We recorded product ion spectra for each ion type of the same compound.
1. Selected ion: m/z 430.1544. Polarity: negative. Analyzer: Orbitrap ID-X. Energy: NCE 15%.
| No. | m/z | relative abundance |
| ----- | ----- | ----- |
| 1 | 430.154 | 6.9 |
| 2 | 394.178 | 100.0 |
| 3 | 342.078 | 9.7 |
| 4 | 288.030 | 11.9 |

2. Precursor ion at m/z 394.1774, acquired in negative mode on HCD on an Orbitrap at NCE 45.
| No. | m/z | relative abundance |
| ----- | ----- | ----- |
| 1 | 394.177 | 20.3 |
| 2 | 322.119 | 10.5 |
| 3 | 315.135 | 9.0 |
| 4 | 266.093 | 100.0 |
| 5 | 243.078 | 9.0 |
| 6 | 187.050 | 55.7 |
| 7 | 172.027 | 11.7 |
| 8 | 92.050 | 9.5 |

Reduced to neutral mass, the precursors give 395.1850 from 430.1544 as [M+Cl]-; 395.1847 from 394.1774 as [M-H]-.
{"formula": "C22H25N3O4", "fragments": "from the [M+Cl]- precursor, 394.178 C22H24N3O4-", "smiles": "c1(C(=O)Nc2cccc(C(=O)NC3CC(OCC)C34CCCO4)c2)cccnc1"}
